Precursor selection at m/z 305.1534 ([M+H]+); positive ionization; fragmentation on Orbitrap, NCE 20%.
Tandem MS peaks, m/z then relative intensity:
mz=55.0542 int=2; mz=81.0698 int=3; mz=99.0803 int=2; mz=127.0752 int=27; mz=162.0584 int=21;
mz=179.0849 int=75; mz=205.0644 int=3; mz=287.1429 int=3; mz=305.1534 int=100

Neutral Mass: 304.1457
Precursor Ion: C13H25N2O4S+
Fragments: 179.0849 C6H15N2O2S+, 162.0584 C6H12NO2S+, 127.0752 C7H11O2+
Formula: C13H24N2O4S
Rdbe: 3
Groups: amide, sulfonamide, piperidine
Smiles: CC1CC(C(=O)NC2CCCN(S(C)(=O)=O)C2)CCO1
